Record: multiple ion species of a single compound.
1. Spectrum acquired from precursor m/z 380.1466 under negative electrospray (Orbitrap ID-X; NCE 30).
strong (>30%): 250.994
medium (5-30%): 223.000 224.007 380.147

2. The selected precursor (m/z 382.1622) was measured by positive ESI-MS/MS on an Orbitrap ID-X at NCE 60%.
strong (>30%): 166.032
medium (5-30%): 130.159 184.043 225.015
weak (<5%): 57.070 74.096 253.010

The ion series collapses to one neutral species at 381.1539 from 380.1466 as [M-H]-, 381.1549 from 382.1622 as [M+H]+.
Question: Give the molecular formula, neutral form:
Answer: C18H27N3O2S2
Question: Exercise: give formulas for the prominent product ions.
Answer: from the [M+H]+ precursor, 253.010 C10H9N2O2S2+, 225.015 C9H9N2OS2+, 130.159 C8H20N+, 74.096 C4H12N+, 57.070 C4H9+
Question: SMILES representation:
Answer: CCCCN(CCCC)C(=O)CSc1nc2sc(C)c(C)c2c(=O)[nH]1
